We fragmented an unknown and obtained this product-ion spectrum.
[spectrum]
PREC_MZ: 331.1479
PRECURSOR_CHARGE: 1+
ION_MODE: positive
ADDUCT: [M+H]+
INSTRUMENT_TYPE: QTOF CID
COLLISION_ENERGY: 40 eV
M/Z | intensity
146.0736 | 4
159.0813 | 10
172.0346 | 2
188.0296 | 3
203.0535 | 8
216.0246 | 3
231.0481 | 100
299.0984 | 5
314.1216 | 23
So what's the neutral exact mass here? 330.1402
State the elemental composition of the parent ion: C18H23N2O2S+
What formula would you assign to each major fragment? 314.1216 C18H20NO2S+, 299.0984 C17H17NO2S+, 231.0481 C13H11O2S+, 203.0535 C12H11OS+, 188.0296 C11H8OS+
Can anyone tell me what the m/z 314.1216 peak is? C18H20NO2S+
Which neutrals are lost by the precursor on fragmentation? H3N (ammonia) to 314.1216
Neutral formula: C18H22N2O2S
What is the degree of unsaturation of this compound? 9
What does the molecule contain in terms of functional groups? amide; methoxy; primary amine; benzene ring; pyrrolidine; thiophene
What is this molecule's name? 1-{1-[4-(4-methoxyphenyl)-5-methylthiophene-2-carbonyl]pyrrolidin-2-yl}methanamine
Connectivity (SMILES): c1c(C(=O)N2CCCC2CN)sc(C)c1-c1ccc(OC)cc1
